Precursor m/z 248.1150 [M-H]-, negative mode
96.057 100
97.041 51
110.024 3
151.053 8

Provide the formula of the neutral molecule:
C11H15N5O2
Precursor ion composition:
C11H14N5O2-
Loss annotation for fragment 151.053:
C4H7N3
What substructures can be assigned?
amide
Q: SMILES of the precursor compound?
Cc1nc(C)n(CCC(=O)Nc2cc(C)on2)n1
Which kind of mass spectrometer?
Bruker timsTOF Pro 2
Energy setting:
20/40/60 eV combined
CCS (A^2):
163.0
